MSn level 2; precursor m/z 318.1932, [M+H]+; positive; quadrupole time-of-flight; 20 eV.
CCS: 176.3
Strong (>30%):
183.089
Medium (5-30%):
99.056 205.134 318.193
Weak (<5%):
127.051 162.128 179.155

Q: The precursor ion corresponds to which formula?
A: C16H24N5O2+
Q: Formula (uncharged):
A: C16H23N5O2
Q: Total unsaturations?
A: 8
Q: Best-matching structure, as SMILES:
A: CCN(CCNC(=O)NCc1nc(C)no1)c1ccccc1C
